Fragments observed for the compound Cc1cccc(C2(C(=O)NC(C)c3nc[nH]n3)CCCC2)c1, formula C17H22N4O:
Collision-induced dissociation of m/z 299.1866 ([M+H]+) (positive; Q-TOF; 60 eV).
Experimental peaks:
77.040 8 C6H5+
79.056 8 C6H7+
96.057 3 C4H6N3+
103.055 7 C8H7+
105.071 100 C8H9+
